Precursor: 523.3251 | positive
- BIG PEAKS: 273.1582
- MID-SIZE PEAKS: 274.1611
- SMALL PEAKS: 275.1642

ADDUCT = [2M+Na]+
FORMULA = C14H22N2O2
INSTRUMENT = Bruker timsTOF Pro 2
COLLISION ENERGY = 20 eV
CCS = 224.6
